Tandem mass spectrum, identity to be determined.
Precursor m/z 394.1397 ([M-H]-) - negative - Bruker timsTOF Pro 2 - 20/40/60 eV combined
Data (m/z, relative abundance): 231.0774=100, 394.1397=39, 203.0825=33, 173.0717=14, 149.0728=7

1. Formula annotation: C21H21N3O5
2. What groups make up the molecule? amide, lactam, benzene ring, pyridine
3. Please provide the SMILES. O=C(Nc1cnc2c(c1)COCC2)C1CC(=O)N(c2ccc3c(c2)OCCO3)C1
